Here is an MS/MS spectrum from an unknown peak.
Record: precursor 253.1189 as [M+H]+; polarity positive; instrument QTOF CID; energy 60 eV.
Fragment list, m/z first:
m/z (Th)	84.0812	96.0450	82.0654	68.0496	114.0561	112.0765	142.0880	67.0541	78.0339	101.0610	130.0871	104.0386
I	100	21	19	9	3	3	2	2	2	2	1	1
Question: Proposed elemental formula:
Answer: C12H16N2O4
Question: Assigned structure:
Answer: Cc1cc(CC(=O)N2CCC(C)(C(=O)O)C2)no1
Question: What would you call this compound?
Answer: 3-methyl-1-[2-(5-methyl-1,2-oxazol-3-yl)acetyl]pyrrolidine-3-carboxylic acid
